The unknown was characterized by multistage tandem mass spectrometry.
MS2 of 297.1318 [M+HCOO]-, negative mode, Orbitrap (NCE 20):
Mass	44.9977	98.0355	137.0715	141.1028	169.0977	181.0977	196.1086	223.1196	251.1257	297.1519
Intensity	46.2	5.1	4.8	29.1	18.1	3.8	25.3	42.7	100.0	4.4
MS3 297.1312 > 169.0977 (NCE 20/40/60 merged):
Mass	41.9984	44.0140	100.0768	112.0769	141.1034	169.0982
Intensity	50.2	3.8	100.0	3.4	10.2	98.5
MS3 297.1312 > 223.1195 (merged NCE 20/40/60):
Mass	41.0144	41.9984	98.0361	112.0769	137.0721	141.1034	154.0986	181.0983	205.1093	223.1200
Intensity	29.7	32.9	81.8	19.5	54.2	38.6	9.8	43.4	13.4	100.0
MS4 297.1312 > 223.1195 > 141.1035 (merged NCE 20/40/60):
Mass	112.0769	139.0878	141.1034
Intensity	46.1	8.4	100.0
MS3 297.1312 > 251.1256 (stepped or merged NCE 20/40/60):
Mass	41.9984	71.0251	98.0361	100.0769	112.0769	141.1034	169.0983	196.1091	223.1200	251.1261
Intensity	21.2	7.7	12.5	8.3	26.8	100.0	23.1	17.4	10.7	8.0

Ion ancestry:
C11H17N6O4- -(C3H4N4O2)-> C8H13N2O2-
C11H17N6O4- -(CH2N2O2)-> C10H15N4O2- -(C3H2N2O)-> C7H13N2O-
C11H17N6O4- -(CH2O2)-> C10H15N6O2-
Question: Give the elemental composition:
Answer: C10H16N6O2
Question: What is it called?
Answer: 3-(propan-2-yl)-4-[2-(1H-1,2,3,4-tetrazol-1-yl)acetyl]piperazin-2-one
Question: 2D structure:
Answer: CC(C)C1C(=O)NCCN1C(=O)Cn1cnnn1
